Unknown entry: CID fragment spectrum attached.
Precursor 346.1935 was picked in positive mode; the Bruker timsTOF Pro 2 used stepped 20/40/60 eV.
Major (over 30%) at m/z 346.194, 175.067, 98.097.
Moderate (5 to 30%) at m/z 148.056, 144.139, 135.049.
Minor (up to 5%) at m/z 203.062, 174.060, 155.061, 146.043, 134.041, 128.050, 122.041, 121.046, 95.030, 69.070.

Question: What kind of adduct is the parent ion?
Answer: [M+H]+
Question: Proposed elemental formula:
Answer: C19H24FN3O2
Question: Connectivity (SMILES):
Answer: CCOCC1CCN(C(=O)Cc2ccn(-c3ccc(F)cc3)n2)CC1
